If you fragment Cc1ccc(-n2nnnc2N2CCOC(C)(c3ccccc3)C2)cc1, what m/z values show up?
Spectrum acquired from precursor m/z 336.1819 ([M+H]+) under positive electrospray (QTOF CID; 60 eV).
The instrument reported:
peak_mz   Int.
===================
160.0872  1.00
146.0738  0.88
131.0608  0.88
132.0691  0.80
133.0744  0.75
91.0547   0.62
235.1231  0.54
115.0545  0.44
118.0531  0.38
106.0655  0.36
145.0749  0.33
77.0392   0.29
233.1051  0.25
220.1001  0.23
79.0546   0.21
130.0654  0.21
